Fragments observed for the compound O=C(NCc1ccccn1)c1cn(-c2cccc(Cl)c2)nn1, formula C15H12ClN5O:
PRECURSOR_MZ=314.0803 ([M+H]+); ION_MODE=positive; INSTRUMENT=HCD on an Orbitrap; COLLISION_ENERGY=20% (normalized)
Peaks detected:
above 30% of base peak: 93.0569 [C6H7N+],286.0742,314.0802 [C15H13ClN5O+],110.0596,119.0600 [C7H7N2+],241.0526. 5-30%: 269.0477,194.0238,259.0630,140.0258,268.0635,234.0786.
